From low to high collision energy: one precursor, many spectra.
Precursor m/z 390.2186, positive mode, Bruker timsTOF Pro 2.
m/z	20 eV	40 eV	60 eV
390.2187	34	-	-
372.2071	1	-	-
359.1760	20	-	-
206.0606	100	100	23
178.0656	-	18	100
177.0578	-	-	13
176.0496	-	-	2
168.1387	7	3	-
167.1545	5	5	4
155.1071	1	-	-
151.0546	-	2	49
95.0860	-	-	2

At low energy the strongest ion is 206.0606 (C14H8NO+), but at high energy 178.0656 (C13H8N+) outgrows it.
Question: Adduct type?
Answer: [M+H]+
Question: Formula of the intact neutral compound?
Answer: C24H27N3O2
Question: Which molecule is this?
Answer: 2'-cyano-N-({1-[(methylcarbamoyl)methyl]cyclohexyl}methyl)-[1,1'-biphenyl]-2-carboxamide
Question: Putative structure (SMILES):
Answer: CNC(=O)CC1(CNC(=O)c2ccccc2-c2ccccc2C#N)CCCCC1
